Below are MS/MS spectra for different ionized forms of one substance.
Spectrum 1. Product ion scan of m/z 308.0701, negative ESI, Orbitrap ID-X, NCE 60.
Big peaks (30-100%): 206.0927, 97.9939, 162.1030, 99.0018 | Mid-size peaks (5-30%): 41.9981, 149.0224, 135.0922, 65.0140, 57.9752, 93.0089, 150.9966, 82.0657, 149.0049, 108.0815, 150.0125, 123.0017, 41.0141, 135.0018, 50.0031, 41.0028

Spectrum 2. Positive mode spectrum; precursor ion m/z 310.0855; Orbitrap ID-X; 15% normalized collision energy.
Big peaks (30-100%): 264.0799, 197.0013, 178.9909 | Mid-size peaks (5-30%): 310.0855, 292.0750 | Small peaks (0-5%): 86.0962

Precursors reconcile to 309.0774 from 308.0701 as [M-H]-; 309.0782 from 310.0855 as [M+H]+.
- Elemental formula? C13H15N3O4S
- Assign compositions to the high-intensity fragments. from the [M-H]- precursor, 150.9966 C6H3N2OS-; 149.0049 C6H3N3S-; 108.0815 C7H10N-; 82.0657 C5H8N-; 41.9981 CNO-
- Please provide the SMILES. CC(C)CC(NC(=O)c1cnc2sccn2c1=O)C(=O)O
